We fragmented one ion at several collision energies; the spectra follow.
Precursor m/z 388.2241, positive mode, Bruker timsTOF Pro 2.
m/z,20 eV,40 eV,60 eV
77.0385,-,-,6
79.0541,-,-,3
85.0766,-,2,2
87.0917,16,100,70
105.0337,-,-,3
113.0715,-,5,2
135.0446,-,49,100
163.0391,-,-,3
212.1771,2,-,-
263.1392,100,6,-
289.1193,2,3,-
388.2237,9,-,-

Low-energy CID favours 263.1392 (C14H19N2O3+), whereas high-energy CID favours 135.0446 (C8H7O2+).
Precursor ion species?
[M+H]+
What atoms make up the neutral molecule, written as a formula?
C21H29N3O4
Enter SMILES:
O=C(CCc1ccc2c(c1)OCO2)N1CCN(C(=O)NC2CCCCC2)CC1
